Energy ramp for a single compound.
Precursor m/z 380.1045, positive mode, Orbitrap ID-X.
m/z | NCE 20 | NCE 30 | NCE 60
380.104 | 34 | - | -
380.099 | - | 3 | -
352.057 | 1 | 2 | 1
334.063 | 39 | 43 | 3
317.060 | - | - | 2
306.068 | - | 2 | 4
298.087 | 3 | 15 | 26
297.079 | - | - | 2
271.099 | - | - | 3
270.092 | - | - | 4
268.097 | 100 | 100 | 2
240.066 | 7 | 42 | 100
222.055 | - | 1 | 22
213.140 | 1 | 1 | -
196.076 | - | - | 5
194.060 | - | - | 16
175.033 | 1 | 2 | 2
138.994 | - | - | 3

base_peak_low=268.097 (C16H14NO3+); base_peak_high=240.066 (C14H10NO3+)
adduct: [M+H]+
formula: C22H18ClNO3
smiles: CCOC(=O)C1=C(C)NC2=C(C(=O)c3ccccc32)C1c1cccc(Cl)c1
